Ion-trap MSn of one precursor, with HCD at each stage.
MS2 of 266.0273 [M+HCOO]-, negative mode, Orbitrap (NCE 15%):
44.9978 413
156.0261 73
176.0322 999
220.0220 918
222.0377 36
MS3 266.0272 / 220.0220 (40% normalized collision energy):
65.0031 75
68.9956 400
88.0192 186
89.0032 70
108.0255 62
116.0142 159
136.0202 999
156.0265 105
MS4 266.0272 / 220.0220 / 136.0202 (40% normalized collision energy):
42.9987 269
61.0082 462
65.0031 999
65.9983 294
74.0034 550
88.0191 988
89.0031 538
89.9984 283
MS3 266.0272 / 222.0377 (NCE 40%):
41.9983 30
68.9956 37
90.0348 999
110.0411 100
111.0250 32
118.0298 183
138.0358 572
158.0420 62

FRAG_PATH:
C9H7F3NO5-, minus CH2O2 gives C8H5F3NO3-, minus CH2F2O2 gives C7H3FNO-
C9H7F3NO5-, minus CO2 gives C8H7F3NO3-
{"formula": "C8H6F3NO3", "smiles": "O=C(O)c1cccn(CC(F)(F)F)c1=O"}
